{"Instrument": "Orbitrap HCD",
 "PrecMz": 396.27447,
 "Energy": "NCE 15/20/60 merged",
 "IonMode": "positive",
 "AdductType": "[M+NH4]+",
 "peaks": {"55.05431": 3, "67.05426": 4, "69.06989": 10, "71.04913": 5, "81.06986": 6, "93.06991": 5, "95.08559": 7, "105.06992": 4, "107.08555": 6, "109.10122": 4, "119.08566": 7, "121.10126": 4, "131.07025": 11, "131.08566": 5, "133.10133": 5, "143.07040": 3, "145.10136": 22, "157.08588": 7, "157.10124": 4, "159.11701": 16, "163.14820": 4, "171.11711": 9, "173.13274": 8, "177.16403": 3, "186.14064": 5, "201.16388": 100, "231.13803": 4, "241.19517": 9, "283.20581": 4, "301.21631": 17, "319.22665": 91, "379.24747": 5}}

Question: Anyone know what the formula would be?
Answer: C22H34O5
Question: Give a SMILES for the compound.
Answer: CC(=O)OCC1=CCC2C(C)(C)CCCC2(C)C12CCC(C)(CC(=O)O)O2
Question: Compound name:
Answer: 17-Acetoxygrindelic acid
